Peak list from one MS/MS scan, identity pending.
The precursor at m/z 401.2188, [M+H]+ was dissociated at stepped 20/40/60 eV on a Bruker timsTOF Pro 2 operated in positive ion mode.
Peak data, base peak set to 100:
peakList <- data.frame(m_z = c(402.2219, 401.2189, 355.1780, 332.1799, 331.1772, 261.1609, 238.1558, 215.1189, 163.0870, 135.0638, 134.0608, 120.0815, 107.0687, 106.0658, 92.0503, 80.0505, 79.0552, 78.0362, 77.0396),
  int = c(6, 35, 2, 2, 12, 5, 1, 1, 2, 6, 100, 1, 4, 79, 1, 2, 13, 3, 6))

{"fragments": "134.0608 C8H8NO+, 106.0658 C7H8N+, 79.0552 C6H7+", "formula": "C21H28N4O4", "smiles": "CCOC1(c2nc(C3CCCO3)no2)CCN(C(=O)c2cccn2C2CC2)CC1"}
